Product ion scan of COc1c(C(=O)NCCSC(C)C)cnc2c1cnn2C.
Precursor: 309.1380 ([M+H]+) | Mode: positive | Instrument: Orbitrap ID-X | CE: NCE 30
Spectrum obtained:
44.0495 81
75.0263 110
175.0616 180
176.0456 87
190.0612 999
219.0880 677
